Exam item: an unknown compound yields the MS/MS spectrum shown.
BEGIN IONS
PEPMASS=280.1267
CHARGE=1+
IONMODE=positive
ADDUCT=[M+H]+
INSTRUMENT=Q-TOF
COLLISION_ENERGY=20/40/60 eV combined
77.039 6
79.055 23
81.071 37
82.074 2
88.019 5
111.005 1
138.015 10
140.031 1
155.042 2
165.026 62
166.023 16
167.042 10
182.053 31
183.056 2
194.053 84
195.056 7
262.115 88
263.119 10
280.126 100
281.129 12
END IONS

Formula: C14H15F2N3O
Smiles: OC1CCC(CNc2cnc3cc(F)c(F)cc3n2)C1
